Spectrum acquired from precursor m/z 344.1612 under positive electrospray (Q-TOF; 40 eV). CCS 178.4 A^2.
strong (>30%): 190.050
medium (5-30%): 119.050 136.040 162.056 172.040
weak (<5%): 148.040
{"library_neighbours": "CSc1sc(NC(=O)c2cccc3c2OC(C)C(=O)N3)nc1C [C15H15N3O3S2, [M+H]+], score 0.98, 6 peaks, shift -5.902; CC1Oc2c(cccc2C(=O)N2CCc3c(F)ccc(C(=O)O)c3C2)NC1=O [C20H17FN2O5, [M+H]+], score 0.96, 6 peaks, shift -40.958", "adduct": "[M+H]+", "neutral_mass": "343.1532", "candidate_formulas": "C18H21N3O4 (+2.1 ppm), C16H26NO5P (-2.7 ppm), C10H25N5O6S (+4.0 ppm); 51 CHNOPSFCl formulas within 10 ppm", "formula": "C18H21N3O4", "smiles": "c12c(cccc1C(=O)N1CCC(N3CCCC3=O)C1)NC(=O)C(C)O2"}
